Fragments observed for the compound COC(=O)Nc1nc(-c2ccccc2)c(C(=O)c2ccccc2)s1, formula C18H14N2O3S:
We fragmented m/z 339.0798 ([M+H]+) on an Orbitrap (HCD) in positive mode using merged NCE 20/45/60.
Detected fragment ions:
#peak_mz, rel. int. %, label
77.0384, 4, C6H5+
95.0490, 12, 
105.0334, 62, C7H5O+
130.0287, 2, 
133.0106, 7, 
157.0395, 3, 
161.0056, 14, 
173.0170, 4, C9H5N2S+
201.0117, 2, C10H5N2OS+
229.0068, 71, C11H5N2O2S+
307.0536, 38, C17H11N2O2S+
339.0793, 100, C18H15N2O3S+
